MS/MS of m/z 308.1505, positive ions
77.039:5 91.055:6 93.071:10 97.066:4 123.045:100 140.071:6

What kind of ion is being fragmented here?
[M+H]+
Possible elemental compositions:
C17H17N5O (-0.3 ppm), C14H18FN5O2 (-4.0 ppm), C16H21NO5 (+4.1 ppm), C17H22FNOS (+8.5 ppm); 25 CHNOPSFCl formulas within 10 ppm
Predicted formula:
C16H21NO5
Deduced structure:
Cc1occ(C)c1C(=O)NC1CCOC2(C1)CC(C(=O)O)C2
Which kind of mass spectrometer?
Bruker timsTOF Pro 2
Collision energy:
40 eV
